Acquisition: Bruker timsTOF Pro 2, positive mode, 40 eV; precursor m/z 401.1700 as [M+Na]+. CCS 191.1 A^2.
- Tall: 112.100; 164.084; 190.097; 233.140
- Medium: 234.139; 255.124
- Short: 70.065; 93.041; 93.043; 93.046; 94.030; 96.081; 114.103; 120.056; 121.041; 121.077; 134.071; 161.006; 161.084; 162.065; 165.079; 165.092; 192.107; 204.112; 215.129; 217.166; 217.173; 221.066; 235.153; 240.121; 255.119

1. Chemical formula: C20H22N6O2
2. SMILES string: Cc1cnc(C(=O)N2CCN(C(C)c3nc(-c4ccccc4)no3)CC2)cn1
3. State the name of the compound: 2-methyl-5-{4-[1-(3-phenyl-1,2,4-oxadiazol-5-yl)ethyl]piperazine-1-carbonyl}pyrazine
